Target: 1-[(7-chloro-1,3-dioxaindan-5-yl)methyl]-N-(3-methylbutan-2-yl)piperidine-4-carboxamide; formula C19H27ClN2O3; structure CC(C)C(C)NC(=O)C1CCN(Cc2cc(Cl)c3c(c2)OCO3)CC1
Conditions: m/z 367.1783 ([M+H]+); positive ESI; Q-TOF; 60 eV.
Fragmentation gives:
# STRONG (> 30 %)
169.006 [C8H6ClO2+]
# MEDIUM (5–30 %)
77.039 [C6H5+] 111.000 [C6H4Cl+] 113.016 [C6H6Cl+] 138.995 [C7H4ClO+]
# WEAK (≤ 5 %)
74.015 [C6H2+] 75.023 [C6H3+]
